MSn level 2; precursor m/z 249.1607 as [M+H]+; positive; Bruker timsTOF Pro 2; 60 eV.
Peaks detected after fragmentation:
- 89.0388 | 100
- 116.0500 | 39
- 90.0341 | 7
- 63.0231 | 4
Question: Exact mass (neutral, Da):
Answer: 248.1525
Question: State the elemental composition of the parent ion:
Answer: C14H21N2O2+
Question: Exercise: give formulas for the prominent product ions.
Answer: 116.0500 C8H6N+; 90.0341 C6H4N+; 89.0388 C7H5+
Question: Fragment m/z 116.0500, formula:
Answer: C8H6N+
Question: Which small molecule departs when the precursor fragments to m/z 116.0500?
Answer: C6H15NO2
Question: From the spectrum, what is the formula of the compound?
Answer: C14H20N2O2
Question: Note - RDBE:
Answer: 6
Question: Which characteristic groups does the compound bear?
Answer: alcohol; methoxy; secondary amine; nitrile; benzene ring
Question: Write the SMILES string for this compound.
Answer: COc1cc(C#N)ccc1CNC(CO)C(C)C
